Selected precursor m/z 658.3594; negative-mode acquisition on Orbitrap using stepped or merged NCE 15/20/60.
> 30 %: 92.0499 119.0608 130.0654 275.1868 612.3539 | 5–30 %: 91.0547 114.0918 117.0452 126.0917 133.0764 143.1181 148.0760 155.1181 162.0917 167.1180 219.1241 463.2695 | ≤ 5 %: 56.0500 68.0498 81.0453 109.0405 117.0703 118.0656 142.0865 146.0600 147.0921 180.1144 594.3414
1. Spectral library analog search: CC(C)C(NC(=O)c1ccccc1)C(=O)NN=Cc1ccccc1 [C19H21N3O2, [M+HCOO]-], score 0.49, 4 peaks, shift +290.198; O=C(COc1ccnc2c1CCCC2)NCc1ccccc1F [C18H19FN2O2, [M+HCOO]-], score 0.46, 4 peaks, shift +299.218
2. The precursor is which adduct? [M+HCOO]-
3. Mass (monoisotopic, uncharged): 613.3628
4. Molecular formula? C36H47N5O4
5. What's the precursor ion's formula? C37H48N5O6-
6. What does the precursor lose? CH2O2 (formic acid from the adduct) to 612.3539
7. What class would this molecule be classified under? Carboxylic acids and derivatives / Amino acids, peptides, and analogues
8. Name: indinavir
9. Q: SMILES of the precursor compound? CC(C)(C)NC(=O)C1CN(Cc2cccnc2)CCN1CC(O)CC(Cc1ccccc1)C(=O)NC1c2ccccc2CC1O
